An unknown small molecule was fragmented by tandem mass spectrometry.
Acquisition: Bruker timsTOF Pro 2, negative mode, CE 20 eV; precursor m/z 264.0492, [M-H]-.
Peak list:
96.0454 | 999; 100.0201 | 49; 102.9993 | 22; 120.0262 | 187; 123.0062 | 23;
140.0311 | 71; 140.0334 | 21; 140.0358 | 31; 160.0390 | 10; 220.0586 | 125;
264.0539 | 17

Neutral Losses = CO2 (carbon dioxide) to 220.0586
Formula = C10H10F3NO4
Smiles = O=C(CCC(F)(F)F)NCc1ccc(C(=O)O)o1
Name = 5-[(4,4,4-trifluorobutanamido)methyl]furan-2-carboxylic acid
